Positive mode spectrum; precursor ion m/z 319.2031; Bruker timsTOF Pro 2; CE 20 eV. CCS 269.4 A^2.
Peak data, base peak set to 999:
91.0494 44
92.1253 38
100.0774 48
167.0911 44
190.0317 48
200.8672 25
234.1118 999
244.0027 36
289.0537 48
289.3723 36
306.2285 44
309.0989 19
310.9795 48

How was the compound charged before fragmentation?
[M+H]+
Formula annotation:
C18H26N2O3
What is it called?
2-ethoxy-N-(3-methylphenyl)-N-[2-oxo-2-(piperidin-1-yl)ethyl]acetamide
Best-matching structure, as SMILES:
C1CCN(C(=O)CN(C(=O)COCC)c2cccc(C)c2)CC1
